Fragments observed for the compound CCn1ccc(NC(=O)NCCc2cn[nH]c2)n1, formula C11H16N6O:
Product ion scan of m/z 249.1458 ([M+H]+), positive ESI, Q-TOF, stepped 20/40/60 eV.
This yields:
82.0406 5 C3H4N3+
84.0564 7 C3H6N3+
95.0611 100 C5H7N2+
110.0359 21 C4H4N3O+
112.0877 48 C5H10N3+
138.0673 43 C6H8N3O+
155.0936 5 C6H11N4O+
249.1465 29 C11H17N6O+
CCS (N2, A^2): 156.9
